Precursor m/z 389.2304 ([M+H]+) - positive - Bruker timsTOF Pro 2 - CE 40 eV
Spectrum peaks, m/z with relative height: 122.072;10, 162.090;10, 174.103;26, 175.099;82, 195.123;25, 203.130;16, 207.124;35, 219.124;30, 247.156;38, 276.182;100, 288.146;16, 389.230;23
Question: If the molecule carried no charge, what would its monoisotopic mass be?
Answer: 388.2223
Question: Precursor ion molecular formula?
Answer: C19H29N6O3+
Question: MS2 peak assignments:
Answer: 276.182 C14H22N5O+, 247.156 C13H19N4O+, 219.124 C11H15N4O+, 207.124 C10H15N4O+, 175.099 C9H11N4+
Question: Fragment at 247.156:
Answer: C13H19N4O+
Question: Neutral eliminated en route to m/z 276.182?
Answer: C5H7NO2
Question: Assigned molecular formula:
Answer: C19H28N6O3
Question: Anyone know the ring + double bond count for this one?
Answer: 9
Question: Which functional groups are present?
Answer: amide; methoxy; secondary amine; aniline nitrogen; pyrrolidine; pyrimidine
Question: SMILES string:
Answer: c1(CNC2CCN(c3nc(C(=O)N(C)C)nc(C)c3C)C2)cc(COC)on1
